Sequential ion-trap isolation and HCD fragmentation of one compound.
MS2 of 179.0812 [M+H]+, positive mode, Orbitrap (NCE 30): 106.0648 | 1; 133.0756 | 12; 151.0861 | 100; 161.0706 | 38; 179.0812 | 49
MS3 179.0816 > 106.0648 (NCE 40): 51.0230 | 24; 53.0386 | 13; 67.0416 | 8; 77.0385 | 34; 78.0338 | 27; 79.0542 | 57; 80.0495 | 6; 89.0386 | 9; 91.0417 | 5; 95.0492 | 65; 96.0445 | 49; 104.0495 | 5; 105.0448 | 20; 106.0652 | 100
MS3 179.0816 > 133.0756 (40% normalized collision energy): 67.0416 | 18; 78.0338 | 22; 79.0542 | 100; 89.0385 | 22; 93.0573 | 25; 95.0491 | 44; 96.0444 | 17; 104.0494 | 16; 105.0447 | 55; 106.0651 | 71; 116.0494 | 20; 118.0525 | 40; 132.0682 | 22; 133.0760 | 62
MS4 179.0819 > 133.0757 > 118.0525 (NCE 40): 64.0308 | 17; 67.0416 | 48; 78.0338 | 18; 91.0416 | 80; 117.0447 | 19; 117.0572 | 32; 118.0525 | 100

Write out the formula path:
C9H11N2O2+ -(C2H3NO2)-> C7H8N+
C9H11N2O2+ -(CH2O2)-> C8H9N2+ -(CH3)-> C7H6N2+
formula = C9H10N2O2
smiles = O=C(O)c1ccc2c(n1)CCCN2
name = 5,6,7,8-tetrahydro-1,5-naphthyridine-2-carboxylic acid
